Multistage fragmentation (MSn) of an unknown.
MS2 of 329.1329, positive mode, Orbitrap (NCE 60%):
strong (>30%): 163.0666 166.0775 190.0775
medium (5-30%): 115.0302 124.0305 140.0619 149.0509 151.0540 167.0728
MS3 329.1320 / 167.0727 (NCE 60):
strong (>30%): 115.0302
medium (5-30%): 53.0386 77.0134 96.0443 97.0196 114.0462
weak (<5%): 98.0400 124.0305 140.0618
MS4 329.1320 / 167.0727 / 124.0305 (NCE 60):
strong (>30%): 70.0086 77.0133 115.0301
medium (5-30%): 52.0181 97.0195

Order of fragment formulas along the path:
C16H15F2N6+, minus C9H7FN2 gives C7H8FN4+, minus C2H5N gives C5H3FN3+
So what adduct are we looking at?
[M+H]+
Formula:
C16H14F2N6
Output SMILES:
Fc1cnc(N2CCN(c3ncnc4ccc(F)cc34)CC2)nc1
